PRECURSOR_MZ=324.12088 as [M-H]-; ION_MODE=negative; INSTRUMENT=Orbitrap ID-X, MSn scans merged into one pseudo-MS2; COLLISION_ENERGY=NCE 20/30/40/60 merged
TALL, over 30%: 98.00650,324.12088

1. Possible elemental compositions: C15H23N3OS2 (-0.3 ppm), C12H24FN3O2S2 (-3.8 ppm), C17H24ClNOS (+4.4 ppm), C23H16FN (+4.5 ppm); 23 CHNOPSFCl formulas within 5 ppm
2. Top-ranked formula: C15H23N3OS2
3. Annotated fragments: 98.00650 C4H4NS-
4. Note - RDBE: 6
5. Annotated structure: O=C(NCC1CCN(C2CCSC2)CC1)Nc1cccs1
